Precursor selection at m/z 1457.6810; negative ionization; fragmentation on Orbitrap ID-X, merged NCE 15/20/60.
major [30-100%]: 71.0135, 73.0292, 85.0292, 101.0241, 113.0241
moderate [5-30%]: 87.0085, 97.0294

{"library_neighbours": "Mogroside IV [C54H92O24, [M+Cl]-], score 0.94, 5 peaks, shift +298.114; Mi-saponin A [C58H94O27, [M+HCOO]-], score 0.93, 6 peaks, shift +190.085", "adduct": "[M+HCOO]-", "formula": "C66H108O32", "precursor_ion": "C67H109O34-", "smiles": "OCC1OC(OC2C(C)OC(OC3C(CO)OC(OCC4OC(OC(=O)C56CCC(C)(C)CC5C5=CCC7C8(C)CCC(OC9OC(CO)C(O)C(OC%10OC(CO)C(O)C(O)C%10O)C9O)C(C)(C)C8CCC7(C)C5(C)CC6)C(O)C(O)C4O)C(O)C3O)C(O)C2O)C(O)C(O)C1O"}
